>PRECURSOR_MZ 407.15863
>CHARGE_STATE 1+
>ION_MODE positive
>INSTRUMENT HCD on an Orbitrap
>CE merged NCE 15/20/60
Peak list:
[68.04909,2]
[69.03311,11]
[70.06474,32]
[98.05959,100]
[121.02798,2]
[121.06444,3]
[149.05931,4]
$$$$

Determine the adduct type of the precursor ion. [M+H]+. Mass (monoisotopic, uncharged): 406.1504. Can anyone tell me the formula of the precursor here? C21H22F3N2O3+. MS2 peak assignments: 149.05931 C9H9O2+, 98.05959 C5H8NO+, 70.06474 C4H8N+, 69.03311 C4H5O+. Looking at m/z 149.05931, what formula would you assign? C9H9O2+. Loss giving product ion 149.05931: C12H13F3N2O. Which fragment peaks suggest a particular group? 70.06474 = pyrrolinium (proline/pyrrolidine immonium). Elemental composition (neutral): C21H21F3N2O3. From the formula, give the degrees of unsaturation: 11. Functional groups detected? amide, lactam, benzene ring, trifluoromethyl. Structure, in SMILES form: CCOc1ccccc1C(=O)N(CN1CCCC1=O)c1cccc(C(F)(F)F)c1.
